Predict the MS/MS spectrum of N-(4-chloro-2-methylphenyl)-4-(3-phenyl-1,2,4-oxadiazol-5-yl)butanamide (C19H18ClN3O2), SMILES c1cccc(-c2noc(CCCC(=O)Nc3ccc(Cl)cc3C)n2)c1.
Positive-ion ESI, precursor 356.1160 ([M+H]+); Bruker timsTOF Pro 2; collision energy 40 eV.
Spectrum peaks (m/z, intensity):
119.0608 ... 100 (C7H7N2+)
140.0267 ... 38 (C7H7ClN+)
168.0217 ... 44 (C8H7ClNO+)
173.0714 ... 30 (C10H9N2O+)
187.0876 ... 16
210.0686 ... 46 (C11H13ClNO+)
CCS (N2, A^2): 185.4
